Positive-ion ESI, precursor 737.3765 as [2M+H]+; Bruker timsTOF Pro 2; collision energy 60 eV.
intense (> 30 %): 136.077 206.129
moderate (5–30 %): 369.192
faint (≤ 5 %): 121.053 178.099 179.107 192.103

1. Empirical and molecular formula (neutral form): C20H24N4O3
2. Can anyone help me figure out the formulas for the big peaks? 369.192 C20H25N4O3+, 206.129 C11H16N3O+, 136.077 C8H10NO+
3. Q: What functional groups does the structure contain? lactam, methoxy, tertiary amine, benzene ring, pyrimidine
4. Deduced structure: N1(c2ccccc2OC)CCC(N2CCc3c(ncn(CC)c3=O)C2)C1=O
5. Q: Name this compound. 3-{3-ethyl-4-oxo-3H,4H,5H,6H,7H,8H-pyrido[3,4-d]pyrimidin-7-yl}-1-(2-methoxyphenyl)pyrrolidin-2-one
